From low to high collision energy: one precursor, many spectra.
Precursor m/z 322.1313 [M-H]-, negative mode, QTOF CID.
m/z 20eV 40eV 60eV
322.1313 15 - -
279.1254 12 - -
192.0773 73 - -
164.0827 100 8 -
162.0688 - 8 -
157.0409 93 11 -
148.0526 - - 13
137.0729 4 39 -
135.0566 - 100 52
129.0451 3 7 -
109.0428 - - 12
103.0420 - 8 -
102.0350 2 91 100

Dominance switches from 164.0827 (C8H10N3O-) to 102.0350 (C7H4N-) across the collision energy range.
What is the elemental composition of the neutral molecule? C17H17N5O2. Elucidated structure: Cn1cnc2c(c1=O)CCN(C(=O)NCc1ccc(C#N)cc1)C2. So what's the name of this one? N-[(4-cyanophenyl)methyl]-3-methyl-4-oxo-3H,4H,5H,6H,7H,8H-pyrido[3,4-d]pyrimidine-7-carboxamide.
